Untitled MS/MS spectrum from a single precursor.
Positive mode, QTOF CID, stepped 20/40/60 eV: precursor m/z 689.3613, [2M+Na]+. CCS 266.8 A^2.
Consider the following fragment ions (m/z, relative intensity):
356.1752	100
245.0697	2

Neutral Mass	333.1853
Formula	C18H24FN3O2
Smiles	CC1(C)C2CN(C(=O)NCCNC(=O)Cc3cccc(F)c3)CC21
Name	N-[2-({6,6-dimethyl-3-azabicyclo[3.1.0]hexane-3-carbonyl}amino)ethyl]-2-(3-fluorophenyl)acetamide
